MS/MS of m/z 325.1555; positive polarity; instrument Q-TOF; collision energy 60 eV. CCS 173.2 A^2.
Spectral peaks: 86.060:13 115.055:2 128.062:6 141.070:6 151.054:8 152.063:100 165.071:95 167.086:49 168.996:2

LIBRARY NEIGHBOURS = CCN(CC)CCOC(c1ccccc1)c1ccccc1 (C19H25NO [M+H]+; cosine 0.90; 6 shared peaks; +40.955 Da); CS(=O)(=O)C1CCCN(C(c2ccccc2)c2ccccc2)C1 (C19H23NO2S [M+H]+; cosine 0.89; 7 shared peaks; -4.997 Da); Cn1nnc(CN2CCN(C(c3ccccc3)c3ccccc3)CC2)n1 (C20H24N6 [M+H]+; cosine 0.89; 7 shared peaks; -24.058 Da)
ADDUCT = [M+H]+
FORMULA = C19H20N2O3
FRAGMENTS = 167.086 C13H11+, 165.071 C13H9+, 86.060 C4H8NO+
RDBE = 11
SMILES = NC(=O)C1CN(C(=O)C(c2ccccc2)c2ccccc2)CCO1
NAME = 4-(2,2-diphenylacetyl)morpholine-2-carboxamide
